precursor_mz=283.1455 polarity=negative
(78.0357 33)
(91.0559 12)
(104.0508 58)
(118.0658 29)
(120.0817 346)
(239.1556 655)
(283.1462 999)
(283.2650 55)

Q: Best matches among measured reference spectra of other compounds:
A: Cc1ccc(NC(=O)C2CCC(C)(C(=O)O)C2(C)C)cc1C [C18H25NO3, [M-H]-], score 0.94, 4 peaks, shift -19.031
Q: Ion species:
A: [M-H]-
Q: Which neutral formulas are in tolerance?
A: C17H20N2O2 (+1.1 ppm), C10H20N8S (-1.4 ppm), C14H24ClF3 (+3.2 ppm), C10H25N2O5P (+9.4 ppm); 24 CHNOPSFCl formulas within 10 ppm
Q: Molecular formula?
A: C17H20N2O2
Q: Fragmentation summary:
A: 239.1556 C16H19N2-; 120.0817 C8H10N-; 104.0508 C7H6N-; 78.0357 C5H4N-
Q: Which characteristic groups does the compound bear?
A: carboxylic acid; tertiary amine; benzene ring; pyridine
Q: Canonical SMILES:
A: CCC(c1ccncc1)N(C)Cc1cccc(C(=O)O)c1
Q: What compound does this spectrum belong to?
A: 3-({methyl[1-(pyridin-4-yl)propyl]amino}methyl)benzoic acid
Q: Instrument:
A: Bruker timsTOF Pro 2
Q: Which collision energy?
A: stepped 20/40/60 eV
Q: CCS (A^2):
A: 176.6
